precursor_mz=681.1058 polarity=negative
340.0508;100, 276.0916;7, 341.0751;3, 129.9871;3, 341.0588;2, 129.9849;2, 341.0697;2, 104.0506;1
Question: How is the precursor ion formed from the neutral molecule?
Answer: [2M-H]-
Question: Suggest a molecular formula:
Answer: C15H11N5O3S
Question: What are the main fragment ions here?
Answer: 340.0508 C15H10N5O3S-
Question: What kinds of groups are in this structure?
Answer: aniline nitrogen; sulfonamide; benzene ring; pyridine; imidazole
Question: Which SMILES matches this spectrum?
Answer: O=S(=O)(Nc1ccc2nc(-c3ccccn3)oc2c1)c1c[nH]cn1
Question: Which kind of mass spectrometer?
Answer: Bruker timsTOF Pro 2
Question: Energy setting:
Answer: 40 eV
Question: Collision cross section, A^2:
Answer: 259.3
